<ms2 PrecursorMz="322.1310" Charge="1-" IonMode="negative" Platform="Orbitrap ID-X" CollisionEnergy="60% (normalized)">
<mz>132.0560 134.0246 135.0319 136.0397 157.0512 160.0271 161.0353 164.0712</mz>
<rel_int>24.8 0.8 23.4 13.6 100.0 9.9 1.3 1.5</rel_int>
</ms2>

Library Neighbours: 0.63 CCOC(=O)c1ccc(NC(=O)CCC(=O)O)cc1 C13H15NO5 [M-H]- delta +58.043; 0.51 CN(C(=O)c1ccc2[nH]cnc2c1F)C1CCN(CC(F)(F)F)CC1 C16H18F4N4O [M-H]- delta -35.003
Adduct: [M-H]-
Formula: C17H17N5O2
Smiles: CCOc1cc(C2N=C(N)Nc3nc4ccccc4n32)ccc1O
Name: 4-(2-amino-1,4-dihydro[1,3,5]triazino[1,2-a]benzimidazol-4-yl)-2-ethoxyphenol
